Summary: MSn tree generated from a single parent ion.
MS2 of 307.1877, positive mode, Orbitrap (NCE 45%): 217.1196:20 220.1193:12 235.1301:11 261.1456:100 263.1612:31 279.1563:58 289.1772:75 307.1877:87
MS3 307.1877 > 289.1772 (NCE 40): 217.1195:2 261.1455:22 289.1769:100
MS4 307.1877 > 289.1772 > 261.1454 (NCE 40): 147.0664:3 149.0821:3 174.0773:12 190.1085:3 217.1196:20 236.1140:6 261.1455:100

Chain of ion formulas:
C14H23N6O2+ -(H2O)-> C14H21N6O+ -(C2H4)-> C12H17N6O+
Q: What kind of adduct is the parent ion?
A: [M+H]+
Q: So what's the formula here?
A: C14H22N6O2
Q: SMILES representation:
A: CCN(CCO)c1nc(N2CCOCC2)c2cnn(C)c2n1
